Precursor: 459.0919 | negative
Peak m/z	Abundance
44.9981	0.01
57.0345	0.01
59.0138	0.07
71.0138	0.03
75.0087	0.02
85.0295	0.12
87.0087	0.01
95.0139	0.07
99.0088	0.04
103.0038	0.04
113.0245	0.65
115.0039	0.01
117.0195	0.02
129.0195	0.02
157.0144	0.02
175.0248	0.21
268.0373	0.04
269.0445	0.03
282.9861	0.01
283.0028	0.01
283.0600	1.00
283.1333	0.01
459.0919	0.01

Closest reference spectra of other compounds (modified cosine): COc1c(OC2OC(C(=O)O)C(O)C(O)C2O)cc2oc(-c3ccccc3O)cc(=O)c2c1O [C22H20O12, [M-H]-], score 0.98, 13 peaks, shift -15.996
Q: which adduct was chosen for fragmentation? [M-H]-
Predicted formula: C22H20O11
Which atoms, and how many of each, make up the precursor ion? C22H19O11-
Annotate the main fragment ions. 283.0600 C16H11O5-; 175.0248 C6H7O6-; 113.0245 C5H5O3-
What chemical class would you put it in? Flavonoids / Flavonoid glycosides
Natural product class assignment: Shikimates and Phenylpropanoids; Flavonoids
Give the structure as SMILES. COc1c(OC2OC(C(=O)O)C(O)C(O)C2O)cc(O)c2c(=O)cc(-c3ccccc3)oc12
Which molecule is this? Wogonoside
Source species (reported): Scutellaria baicalensis, Scutellaria comosa, Scutellaria scandens, Scutellaria prostrata and 10 more
Instrument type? Orbitrap ID-X
Energy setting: 20% (normalized)
